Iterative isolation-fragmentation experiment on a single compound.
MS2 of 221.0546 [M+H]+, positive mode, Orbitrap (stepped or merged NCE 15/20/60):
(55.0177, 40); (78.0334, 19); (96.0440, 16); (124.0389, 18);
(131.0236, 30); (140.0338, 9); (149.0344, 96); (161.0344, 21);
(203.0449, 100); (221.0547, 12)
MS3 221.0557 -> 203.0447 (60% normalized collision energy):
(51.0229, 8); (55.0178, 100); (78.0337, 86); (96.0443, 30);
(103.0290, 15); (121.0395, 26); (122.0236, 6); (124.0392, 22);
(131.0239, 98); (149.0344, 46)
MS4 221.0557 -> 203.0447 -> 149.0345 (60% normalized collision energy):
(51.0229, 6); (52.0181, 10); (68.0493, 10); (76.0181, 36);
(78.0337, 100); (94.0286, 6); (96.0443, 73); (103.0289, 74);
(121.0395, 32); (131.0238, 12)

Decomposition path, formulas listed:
C10H9N2O4+ -(H2O)-> C10H7N2O3+ -(C3H2O)-> C7H5N2O2+
formula: C10H8N2O4
smiles: O=C(O)CCN1C(=O)c2cccnc2C1=O
